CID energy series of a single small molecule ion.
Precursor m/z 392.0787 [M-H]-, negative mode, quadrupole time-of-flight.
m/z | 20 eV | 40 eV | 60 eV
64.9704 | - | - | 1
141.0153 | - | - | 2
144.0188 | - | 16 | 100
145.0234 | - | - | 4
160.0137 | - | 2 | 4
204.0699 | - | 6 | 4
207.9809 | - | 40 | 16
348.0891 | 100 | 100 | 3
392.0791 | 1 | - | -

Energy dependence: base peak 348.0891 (C15H17F3NO3S-) at low CE -> 144.0188 (C7H3F3-) at high CE.
Main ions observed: 348.0891 C15H17F3NO3S-; 207.9809 C7H3F3O2S-; 144.0188 C7H3F3-. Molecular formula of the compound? C16H18F3NO5S. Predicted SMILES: O=C(O)c1ccc(S(=O)(=O)N2CCC3(CCOCC3)C2)cc1C(F)(F)F. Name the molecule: 4-{8-oxa-2-azaspiro[4.5]decane-2-sulfonyl}-2-(trifluoromethyl)benzoic acid.
